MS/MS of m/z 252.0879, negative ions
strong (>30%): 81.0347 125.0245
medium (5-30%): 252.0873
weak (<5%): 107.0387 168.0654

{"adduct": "[M-H]-", "formula": "C12H15NO5", "fragments": "125.0245 C6H5O3-; 81.0347 C5H5O-", "groups": "carboxylic acid, amide, morpholine, furan", "smiles": "Cc1occc1C(=O)N1CCOC(CC(=O)O)C1", "instrument": "Bruker timsTOF Pro 2", "collision_energy": "20/40/60 eV combined", "ccs": "159.9"}
